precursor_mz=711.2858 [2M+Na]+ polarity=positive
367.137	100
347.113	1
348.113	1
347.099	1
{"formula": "C17H20N4O4", "instrument": "Bruker timsTOF Pro 2", "collision_energy": "40 eV", "ccs": "267.5"}
